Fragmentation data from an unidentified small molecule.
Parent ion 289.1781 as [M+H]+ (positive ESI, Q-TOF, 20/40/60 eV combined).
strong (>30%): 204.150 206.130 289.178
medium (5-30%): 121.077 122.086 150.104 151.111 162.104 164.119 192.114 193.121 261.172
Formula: C14H20N6O
Smiles: Cc1nc(C)c(C)c(N2CCC(O)(Cn3ccnn3)C2)n1
Name: 3-[(1H-1,2,3-triazol-1-yl)methyl]-1-(2,5,6-trimethylpyrimidin-4-yl)pyrrolidin-3-ol
